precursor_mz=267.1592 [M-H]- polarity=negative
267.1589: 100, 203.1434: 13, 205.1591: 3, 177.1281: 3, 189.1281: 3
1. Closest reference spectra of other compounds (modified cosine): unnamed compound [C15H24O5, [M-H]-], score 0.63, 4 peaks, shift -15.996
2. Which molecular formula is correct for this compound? C15H24O4
3. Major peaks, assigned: 205.1591 C14H21O-; 203.1434 C14H19O-
4. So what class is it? Sesquiterpenoids
5. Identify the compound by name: 3alpha-hydroxyilicic acid
6. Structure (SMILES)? C=C(C(=O)O)C1CCC2(C)CCC(O)C(C)(O)C2C1
7. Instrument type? Orbitrap ID-X
8. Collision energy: stepped or merged NCE 20/45/60
